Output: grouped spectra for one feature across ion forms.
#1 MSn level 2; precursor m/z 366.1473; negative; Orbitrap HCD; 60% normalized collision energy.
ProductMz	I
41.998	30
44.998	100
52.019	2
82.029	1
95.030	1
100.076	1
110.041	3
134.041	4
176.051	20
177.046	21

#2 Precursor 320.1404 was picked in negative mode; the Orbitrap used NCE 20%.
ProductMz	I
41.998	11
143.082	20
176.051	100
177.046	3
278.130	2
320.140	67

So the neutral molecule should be 321.1491 from 366.1473 as [M+HCOO]-; 321.1477 from 320.1404 as [M-H]-.
{"formula": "C16H20FN3O3", "fragments": "from the [M-H]- precursor, 41.998 CNO-", "smiles": "O=C(NC1CC(=O)N(c2cccc(F)c2)C1)N1CCC(O)CC1"}
